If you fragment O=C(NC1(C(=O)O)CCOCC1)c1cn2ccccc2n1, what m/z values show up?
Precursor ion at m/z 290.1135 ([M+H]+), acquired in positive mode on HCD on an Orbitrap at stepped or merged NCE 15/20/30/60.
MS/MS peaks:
90.034 5 C6H4N+
117.045 16 C7H5N2+
135.055 10
145.040 4 C8H5N2O+
163.050 100
226.098 6 C13H12N3O+
244.108 42 C13H14N3O2+
290.114 61 C14H16N3O4+
